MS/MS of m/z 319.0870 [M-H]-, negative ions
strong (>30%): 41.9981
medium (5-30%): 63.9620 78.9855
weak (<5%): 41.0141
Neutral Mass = 320.0943
Candidate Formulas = C14H16N4O3S (-0.1 ppm), C13H24Cl2F2S (-0.3 ppm), C12H10F2N8O (-0.9 ppm), C13H20O7S (+4.1 ppm); 37 CHNOPSFCl formulas within 5 ppm
Formula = C14H16N4O3S
Fragments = 78.9855 CH3O2S-; 63.9620 O2S-; 41.9981 CNO-
Name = Eniporide
Smiles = NC(N)=NC(=O)c1cc(S(C)(=O)=O)c(-n2cccc2)cc1C
Instrument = Orbitrap ID-X
Collision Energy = NCE 60
